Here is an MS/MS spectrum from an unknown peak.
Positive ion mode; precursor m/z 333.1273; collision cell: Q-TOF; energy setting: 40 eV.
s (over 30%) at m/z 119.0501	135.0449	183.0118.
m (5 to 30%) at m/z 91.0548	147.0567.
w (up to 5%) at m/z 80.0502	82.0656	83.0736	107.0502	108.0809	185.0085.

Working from [M+H]+: M = 333.1273 - 1.0073 = 332.1200 Da.
My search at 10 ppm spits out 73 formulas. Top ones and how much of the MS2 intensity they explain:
C10H20N8OS2 -0.4 ppm, 100%
C17H20N2O3S +1.7 ppm, 100%
C14H21FN2O4S -1.8 ppm, 100%
C12H21ClN6OS +4.3 ppm, 100%
C11H22F2N2O5S -5.2 ppm, 99%
C17H20N2O3S and C10H20N8OS2 explain the fragments about equally well. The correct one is C17H20N2O3S (+1.7 ppm, RDBE 9).
The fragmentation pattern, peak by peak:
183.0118 C8H7O3S+, loss of C9H14N2
119.0501 C8H7O+, loss of C9H14N2O2S
91.0548 C7H7+, loss of C10H14N2O3S; benzyl/tropylium
82.0656 C5H8N+, loss of C12H13NO3S
The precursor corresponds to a C17H20N2O3S species with structure O=S(=O)(c1ccc2c(c1)CCO2)N1CCC(n2cccc2)CC1.
